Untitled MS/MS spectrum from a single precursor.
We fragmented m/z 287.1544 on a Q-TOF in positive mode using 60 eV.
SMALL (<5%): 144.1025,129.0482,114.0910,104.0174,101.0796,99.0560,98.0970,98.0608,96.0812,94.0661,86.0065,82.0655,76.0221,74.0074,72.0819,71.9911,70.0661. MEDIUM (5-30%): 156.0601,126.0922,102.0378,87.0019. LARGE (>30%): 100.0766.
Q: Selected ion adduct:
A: [M+H]+
Q: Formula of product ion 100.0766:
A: C5H10NO+
Q: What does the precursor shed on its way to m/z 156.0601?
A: C6H13NO2
Q: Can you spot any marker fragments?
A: 100.0766 = methylene-morpholinium
Q: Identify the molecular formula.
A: C12H22N4O2S
Q: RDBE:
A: 4
Q: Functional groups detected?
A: alcohol, tertiary amine, aniline nitrogen, morpholine
Q: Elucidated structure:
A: CC(C)c1nsc(NCC(O)CN2CCOCC2)n1
Q: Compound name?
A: 1-(morpholin-4-yl)-3-{[3-(propan-2-yl)-1,2,4-thiadiazol-5-yl]amino}propan-2-ol
